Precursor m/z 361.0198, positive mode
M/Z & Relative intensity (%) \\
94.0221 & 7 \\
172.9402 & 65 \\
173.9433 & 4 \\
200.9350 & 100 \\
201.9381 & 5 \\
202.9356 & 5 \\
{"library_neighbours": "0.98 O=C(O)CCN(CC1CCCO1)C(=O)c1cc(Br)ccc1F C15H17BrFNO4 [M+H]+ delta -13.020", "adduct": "[M+H]+", "formula": "C13H14BrFN2O4", "precursor_ion": "C13H15BrFN2O4+", "fragments": "200.9350 C7H3BrFO+; 172.9402 C6H3BrF+; 94.0221 C6H3F+", "groups": "ester; amide; methoxy; benzene ring; aryl fluoride; aryl bromide", "smiles": "COC(=O)CNC(=O)CCNC(=O)c1cc(F)ccc1Br", "instrument": "Bruker timsTOF Pro 2", "collision_energy": "60 eV", "ccs": "173.7"}
